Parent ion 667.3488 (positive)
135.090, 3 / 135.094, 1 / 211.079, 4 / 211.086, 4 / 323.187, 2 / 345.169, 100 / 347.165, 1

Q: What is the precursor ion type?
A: [2M+Na]+
Q: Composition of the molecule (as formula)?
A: C19H22N4O
Q: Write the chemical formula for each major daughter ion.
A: 345.169 C19H22N4NaO+; 211.086 C13H11N2O+
Q: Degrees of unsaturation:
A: 11
Q: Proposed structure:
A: Cn1ncc2c1CCCC2NC(=O)CCc1c[nH]c2ccccc12
Q: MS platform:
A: Bruker timsTOF Pro 2
Q: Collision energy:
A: 20/40/60 eV combined
Q: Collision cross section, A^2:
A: 245.1
